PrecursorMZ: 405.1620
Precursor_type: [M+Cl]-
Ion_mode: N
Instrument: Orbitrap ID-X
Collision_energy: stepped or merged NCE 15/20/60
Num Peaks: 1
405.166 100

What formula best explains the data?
C18H30N2O4S
